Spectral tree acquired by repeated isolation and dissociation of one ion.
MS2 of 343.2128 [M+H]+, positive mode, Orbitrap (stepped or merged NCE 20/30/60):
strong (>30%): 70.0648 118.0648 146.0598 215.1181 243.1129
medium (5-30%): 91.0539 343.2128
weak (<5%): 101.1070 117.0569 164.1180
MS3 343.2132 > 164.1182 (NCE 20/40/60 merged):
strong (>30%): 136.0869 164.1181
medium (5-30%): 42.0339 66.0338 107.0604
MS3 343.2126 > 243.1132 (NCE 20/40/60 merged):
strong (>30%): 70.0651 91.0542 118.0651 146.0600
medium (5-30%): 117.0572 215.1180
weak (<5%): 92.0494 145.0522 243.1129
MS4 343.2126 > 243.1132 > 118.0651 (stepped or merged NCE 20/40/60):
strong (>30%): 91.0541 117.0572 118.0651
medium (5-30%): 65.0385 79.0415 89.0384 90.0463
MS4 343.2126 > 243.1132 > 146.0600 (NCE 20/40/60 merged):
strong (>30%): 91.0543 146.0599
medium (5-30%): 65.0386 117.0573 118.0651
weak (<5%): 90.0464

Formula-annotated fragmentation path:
C19H27N4O2+ -(C10H13NO2)-> C9H14N3+
C19H27N4O2+ -(C5H12N2)-> C14H15N2O2+ -(C6H7NO2)-> C8H8N+
C19H27N4O2+ -(C5H12N2)-> C14H15N2O2+ -(C5H7NO)-> C9H8NO+
- Which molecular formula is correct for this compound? C19H26N4O2
- Which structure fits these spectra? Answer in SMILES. CN1CCN(C(=O)C2CCCN2C(=O)C2CC2c2ccncc2)CC1
